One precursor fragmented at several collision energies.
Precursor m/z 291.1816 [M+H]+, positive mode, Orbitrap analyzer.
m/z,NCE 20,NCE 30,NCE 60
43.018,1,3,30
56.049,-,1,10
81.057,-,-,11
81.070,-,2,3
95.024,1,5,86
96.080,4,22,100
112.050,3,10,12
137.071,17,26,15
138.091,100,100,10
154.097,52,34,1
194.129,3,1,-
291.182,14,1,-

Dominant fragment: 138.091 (C8H12NO+) at low energy, 96.080 (C6H10N+) at high energy.
Determine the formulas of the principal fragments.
154.097 C7H12N3O+, 138.091 C8H12NO+, 137.071 C7H9N2O+, 112.050 C4H6N3O+, 96.080 C6H10N+, 95.024 C4H3N2O+, 56.049 C3H6N+
State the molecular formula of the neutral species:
C15H22N4O2
SMILES:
Cc1noc(C)c1C(C)(C)NC(=O)c1cnn(C(C)C)c1
